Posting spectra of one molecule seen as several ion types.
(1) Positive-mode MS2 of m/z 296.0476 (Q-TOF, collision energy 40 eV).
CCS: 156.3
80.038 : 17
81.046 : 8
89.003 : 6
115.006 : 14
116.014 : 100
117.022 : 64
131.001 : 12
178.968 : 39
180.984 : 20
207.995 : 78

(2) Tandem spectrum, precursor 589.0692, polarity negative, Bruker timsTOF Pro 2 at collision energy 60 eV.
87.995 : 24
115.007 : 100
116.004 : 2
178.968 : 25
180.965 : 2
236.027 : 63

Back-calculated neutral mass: 295.0403 from 296.0476 as [M+H]+, 295.0382 from 589.0692 as [2M-H]-.
- Identify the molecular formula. C9H14ClN3O4S
- Fragment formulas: from the [2M-H]- precursor, 178.968 C4H4ClN2O2S-; 115.007 C4H4ClN2-
- Inferred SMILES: CC(C)N(CC(=O)O)S(=O)(=O)c1c(Cl)cnn1C
